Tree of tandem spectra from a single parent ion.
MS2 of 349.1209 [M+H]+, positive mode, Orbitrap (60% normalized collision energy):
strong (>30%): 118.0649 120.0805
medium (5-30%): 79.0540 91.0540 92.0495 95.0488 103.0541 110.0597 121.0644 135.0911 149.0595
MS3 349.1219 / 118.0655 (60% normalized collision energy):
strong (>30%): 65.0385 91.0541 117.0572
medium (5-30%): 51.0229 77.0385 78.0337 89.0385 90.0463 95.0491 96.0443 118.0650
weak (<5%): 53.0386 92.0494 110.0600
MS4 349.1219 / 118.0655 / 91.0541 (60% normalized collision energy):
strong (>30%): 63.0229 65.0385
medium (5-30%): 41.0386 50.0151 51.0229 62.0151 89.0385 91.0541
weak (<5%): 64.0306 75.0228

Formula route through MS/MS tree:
C17H21N2O4S+, minus C9H13NO4S gives C8H8N+, minus CHN gives C7H7+
Q: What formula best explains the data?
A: C17H20N2O4S
Q: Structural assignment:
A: CCc1cccnc1CNS(=O)(=O)c1cc(C(=O)O)cc(C)c1C
